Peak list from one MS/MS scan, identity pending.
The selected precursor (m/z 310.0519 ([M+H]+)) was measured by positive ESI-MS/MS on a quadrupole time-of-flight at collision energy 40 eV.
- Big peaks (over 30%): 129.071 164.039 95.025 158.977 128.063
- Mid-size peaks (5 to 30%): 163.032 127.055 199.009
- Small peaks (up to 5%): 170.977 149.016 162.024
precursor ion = C14H14Cl2N3O+
formula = C14H13Cl2N3O
groups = amide; benzene ring; pyrazole; aryl chloride
name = N-[(1r,3r)-3-(3,4-dichlorophenyl)cyclobutyl]-1H-pyrazole-3-carboxamide
smiles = C1C(NC(=O)c2cc[nH]n2)CC1c1ccc(Cl)c(Cl)c1
